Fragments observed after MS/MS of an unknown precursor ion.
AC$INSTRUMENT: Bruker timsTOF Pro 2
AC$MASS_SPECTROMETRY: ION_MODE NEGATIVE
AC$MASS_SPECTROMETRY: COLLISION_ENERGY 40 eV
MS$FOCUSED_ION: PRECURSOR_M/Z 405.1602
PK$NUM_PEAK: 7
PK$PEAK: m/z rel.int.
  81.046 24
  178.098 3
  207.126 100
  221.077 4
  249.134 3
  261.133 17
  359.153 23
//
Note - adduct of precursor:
[M+HCOO]-
So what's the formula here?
C18H24N4O2S
Assigned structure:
Cn1cc(C(=O)NC2CCN(C(=O)CCCc3cccs3)CC2)cn1
Compound:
1-methyl-N-{1-[4-(thiophen-2-yl)butanoyl]piperidin-4-yl}-1H-pyrazole-4-carboxamide
